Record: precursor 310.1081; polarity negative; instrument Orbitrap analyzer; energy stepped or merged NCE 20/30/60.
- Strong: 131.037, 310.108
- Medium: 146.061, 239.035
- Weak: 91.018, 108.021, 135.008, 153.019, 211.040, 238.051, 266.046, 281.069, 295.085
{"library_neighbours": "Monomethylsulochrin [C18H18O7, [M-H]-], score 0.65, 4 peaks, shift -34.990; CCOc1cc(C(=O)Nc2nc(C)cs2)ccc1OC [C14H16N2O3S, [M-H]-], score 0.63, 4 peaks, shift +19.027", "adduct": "[M-H]-", "neutral_mass": "311.1158", "formula": "C18H17NO4", "class": "Benzenoids > Phenol ethers", "smiles": "CCOc1ccc(-c2oncc2-c2ccc(OC)cc2)c(O)c1"}
